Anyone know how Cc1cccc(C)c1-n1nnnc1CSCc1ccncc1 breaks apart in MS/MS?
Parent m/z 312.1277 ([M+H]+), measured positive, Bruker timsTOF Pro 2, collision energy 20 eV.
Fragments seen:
质荷比;相对强度 %;归属
80.050;8;C5H6N+
106.066;7;
120.081;10;
124.022;100;C6H6NS+
132.081;8;
138.038;66;C7H8NS+
146.085;12;
161.108;40;
165.049;7;
205.080;35;
284.122;6;
312.128;28;C16H18N5S+
